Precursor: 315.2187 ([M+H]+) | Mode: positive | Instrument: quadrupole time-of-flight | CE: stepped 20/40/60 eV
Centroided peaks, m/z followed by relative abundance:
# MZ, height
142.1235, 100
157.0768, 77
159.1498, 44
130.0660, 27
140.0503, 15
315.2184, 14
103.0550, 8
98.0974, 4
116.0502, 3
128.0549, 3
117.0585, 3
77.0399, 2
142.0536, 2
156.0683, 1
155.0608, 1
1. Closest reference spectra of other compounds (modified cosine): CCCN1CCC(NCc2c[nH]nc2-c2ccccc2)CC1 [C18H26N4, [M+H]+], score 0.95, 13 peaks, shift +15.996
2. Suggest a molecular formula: C18H26N4O
3. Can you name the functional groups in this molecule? alcohol; secondary amine; tertiary amine; benzene ring; piperidine; pyrazole
4. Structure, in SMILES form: OCCN1CCC(CNCc2c[nH]nc2-c2ccccc2)CC1
